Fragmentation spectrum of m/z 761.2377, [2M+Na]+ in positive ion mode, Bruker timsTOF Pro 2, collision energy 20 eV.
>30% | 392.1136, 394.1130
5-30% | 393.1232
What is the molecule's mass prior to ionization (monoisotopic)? 369.1244
Best-fit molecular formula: C20H20ClN3O2
Q: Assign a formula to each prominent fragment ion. 392.1136 C20H20ClN3NaO2+
